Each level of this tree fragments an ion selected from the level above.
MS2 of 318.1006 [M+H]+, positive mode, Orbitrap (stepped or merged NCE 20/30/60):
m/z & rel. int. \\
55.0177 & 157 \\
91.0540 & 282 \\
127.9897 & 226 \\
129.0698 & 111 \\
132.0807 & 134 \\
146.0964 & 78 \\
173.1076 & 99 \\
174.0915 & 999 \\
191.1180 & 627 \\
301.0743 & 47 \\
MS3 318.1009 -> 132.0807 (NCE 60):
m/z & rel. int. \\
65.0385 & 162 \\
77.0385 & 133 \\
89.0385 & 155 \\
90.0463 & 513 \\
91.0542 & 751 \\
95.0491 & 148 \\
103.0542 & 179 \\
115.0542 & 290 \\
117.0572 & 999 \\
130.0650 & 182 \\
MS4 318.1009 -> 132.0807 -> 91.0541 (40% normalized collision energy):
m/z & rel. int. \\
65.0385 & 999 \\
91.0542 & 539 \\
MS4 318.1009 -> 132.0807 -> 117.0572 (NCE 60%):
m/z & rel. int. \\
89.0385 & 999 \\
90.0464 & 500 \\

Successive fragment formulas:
C16H17ClN3O2+ -(C7H7ClN2O2)-> C9H10N+ -(C2H3N)-> C7H7+
C16H17ClN3O2+ -(C7H7ClN2O2)-> C9H10N+ -(CH3)-> C8H7N+
1. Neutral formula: C16H16ClN3O2
2. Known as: rac-4-chloro-N-[(2R,3S)-6-oxo-2-phenylpiperidin-3-yl]-1H-pyrrole-2-carboxamide
3. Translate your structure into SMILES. O=C1CCC(NC(=O)c2cc(Cl)c[nH]2)C(c2ccccc2)N1
